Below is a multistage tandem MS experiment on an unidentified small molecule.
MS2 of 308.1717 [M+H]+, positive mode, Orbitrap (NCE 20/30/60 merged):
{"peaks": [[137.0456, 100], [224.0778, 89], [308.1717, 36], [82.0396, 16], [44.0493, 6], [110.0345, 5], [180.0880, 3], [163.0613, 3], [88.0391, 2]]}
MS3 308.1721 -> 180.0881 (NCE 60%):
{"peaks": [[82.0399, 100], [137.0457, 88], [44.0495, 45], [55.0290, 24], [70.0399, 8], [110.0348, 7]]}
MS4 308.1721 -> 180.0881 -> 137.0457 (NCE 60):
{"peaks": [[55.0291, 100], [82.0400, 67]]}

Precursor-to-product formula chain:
C14H22N5O3+ -(C7H12O2)-> C7H10N5O+ -(C2H5N)-> C5H5N4O+
Which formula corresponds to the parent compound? C14H21N5O3
Which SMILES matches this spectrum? CC(C)CC(C)OC(=O)NC(C)c1nnc2c(=O)[nH]ccn12
